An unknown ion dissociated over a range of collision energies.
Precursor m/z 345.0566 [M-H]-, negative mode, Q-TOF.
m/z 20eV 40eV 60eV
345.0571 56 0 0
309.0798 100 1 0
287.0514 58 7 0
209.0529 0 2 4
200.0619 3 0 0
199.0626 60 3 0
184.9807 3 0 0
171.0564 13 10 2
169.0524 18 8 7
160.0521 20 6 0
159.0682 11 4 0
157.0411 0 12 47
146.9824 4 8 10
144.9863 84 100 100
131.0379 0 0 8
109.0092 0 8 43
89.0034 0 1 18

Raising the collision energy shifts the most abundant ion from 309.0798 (C16H10FN4O2-) to 144.9863 (C6H3ClFO-).
1. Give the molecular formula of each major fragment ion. 309.0798 C16H10FN4O2-, 199.0626 C10H7N4O-, 169.0524 C9H5N4-, 144.9863 C6H3ClFO-, 109.0092 C6H2FO-, 89.0034 C6HO-
2. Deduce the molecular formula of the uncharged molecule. C16H12ClFN4O2
3. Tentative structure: O=C(COc1ccc(F)cc1Cl)Nc1ccc(-c2nnc[nH]2)cc1
